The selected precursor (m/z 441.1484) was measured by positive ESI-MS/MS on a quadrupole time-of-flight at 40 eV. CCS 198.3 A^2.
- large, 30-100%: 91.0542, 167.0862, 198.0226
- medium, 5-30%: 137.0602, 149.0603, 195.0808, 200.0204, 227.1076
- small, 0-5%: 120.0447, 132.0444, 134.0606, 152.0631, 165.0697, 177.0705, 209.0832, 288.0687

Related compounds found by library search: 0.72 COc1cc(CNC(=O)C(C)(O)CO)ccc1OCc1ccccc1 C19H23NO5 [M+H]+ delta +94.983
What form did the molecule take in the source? [M+H]+
Computed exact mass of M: 440.1406
Which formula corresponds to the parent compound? C23H24N2O5S
Q: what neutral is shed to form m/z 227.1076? C8H10N2O3S
Which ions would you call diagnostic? 91.0542 = benzyl/tropylium
From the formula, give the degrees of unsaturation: 13
functional_groups: amide, methoxy, aniline nitrogen, sulfonamide, benzene ring
Deduced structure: COc1cc(CNC(=O)c2ccccc2NS(C)(=O)=O)ccc1OCc1ccccc1
